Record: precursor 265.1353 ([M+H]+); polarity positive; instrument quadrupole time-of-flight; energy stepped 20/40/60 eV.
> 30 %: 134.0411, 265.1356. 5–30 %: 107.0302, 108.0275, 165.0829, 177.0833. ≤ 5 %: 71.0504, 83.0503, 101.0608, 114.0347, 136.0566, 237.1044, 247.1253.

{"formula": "C14H17FN2O2", "name": "2-fluoro-5-({[3-(hydroxymethyl)oxolan-3-yl](methyl)amino}methyl)benzonitrile", "smiles": "N(C)(Cc1ccc(F)c(C#N)c1)C1(CO)CCOC1"}
